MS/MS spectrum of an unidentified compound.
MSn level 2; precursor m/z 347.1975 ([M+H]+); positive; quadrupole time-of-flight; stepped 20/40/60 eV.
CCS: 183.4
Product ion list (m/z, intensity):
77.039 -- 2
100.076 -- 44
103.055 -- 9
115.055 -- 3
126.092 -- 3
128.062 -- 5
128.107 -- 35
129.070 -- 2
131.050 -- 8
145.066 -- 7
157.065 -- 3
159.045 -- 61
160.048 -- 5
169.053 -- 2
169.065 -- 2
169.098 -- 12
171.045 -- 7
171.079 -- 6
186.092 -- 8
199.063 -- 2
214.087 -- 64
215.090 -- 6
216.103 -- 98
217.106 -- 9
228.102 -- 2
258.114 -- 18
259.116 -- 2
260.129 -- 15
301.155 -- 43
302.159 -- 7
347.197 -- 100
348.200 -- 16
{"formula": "C19H26N2O4", "groups": "amide; tertiary amine; benzene ring; morpholine; furan", "smiles": "CCOCc1c(C(=O)NC(C)CN2CCOCC2)oc2ccccc12", "name": "3-(ethoxymethyl)-N-[1-(morpholin-4-yl)propan-2-yl]-1-benzofuran-2-carboxamide"}
